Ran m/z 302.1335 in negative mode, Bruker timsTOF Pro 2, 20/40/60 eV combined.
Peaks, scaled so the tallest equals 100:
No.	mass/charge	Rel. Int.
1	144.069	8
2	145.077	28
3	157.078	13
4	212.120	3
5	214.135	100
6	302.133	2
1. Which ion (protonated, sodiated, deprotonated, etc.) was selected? [M-H]-
2. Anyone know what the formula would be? C16H21N3OS
3. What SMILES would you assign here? CSCC(=O)N1CCCC(c2nc3cc(C)ccc3[nH]2)C1
